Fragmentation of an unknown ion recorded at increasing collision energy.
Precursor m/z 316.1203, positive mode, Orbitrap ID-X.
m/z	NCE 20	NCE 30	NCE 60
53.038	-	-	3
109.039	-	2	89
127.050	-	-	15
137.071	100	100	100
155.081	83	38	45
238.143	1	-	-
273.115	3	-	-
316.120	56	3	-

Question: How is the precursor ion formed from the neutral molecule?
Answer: [M+H]+
Question: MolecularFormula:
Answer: C15H14FN5O2
Question: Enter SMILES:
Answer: CCn1nc(C(=O)Nc2nnc(-c3ccc(F)cc3)o2)cc1C
